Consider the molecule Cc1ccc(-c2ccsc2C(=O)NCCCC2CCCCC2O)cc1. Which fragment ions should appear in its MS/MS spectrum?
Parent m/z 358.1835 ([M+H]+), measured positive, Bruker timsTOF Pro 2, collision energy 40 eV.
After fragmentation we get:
81.070/5 (C6H9+), 129.070/7, 173.042/38 (C11H9S+), 175.041/2, 201.037/100 (C12H9OS+), 203.034/6
Ion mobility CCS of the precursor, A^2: 189.3
